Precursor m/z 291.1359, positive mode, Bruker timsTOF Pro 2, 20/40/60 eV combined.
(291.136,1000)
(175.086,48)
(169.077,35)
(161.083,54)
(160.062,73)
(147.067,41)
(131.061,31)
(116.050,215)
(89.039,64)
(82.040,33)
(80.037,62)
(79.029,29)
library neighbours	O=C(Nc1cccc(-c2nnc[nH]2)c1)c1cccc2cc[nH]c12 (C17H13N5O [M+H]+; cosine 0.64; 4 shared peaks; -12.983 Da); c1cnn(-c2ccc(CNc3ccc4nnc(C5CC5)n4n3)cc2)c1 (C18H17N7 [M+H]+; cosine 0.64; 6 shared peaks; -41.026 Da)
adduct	[M+H]+
candidate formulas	C18H17F3 (+1.3 ppm), C16H14N6 (+2.2 ppm), C15H19ClN4 (-4.1 ppm), C10H16F2N6O2 (-5.7 ppm), C12H20ClFN4O (-8.1 ppm); 28 CHNOPSFCl formulas within 10 ppm
formula	C16H14N6
fragments	160.062 C7H6N5+; 116.050 C8H6N+; 89.039 C7H5+
name	4-[({3-cyclopropyl-[1,2,4]triazolo[4,3-b]pyridazin-6-yl}amino)methyl]benzonitrile
smiles	N#Cc1ccc(CNc2ccc3nnc(C4CC4)n3n2)cc1
